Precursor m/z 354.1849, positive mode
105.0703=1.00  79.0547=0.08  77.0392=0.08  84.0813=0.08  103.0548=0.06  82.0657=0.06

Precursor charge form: [M+H]+. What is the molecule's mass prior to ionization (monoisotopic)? 353.1773. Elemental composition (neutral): C17H27N3O3S. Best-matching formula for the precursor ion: C17H28N3O3S+. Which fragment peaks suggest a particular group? 84.0813 = tetrahydropyridinium (piperidine type), 77.0392 = phenyl. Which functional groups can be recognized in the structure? amide, sulfonamide, benzene ring, piperidine. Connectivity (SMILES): Cc1ccccc1CC(C)N(C)C(=O)C1CCN(S(N)(=O)=O)CC1. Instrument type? Bruker timsTOF Pro 2. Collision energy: 60 eV. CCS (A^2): 180.1.
